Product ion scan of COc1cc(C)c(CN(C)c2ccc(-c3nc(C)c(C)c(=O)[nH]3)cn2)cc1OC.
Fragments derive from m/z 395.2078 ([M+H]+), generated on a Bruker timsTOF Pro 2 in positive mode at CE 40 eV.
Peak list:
165.0919 100 C10H13O2+
231.1241 10 C12H15N4O+
229.1076 6 C12H13N4O+
395.2091 6 C22H27N4O3+
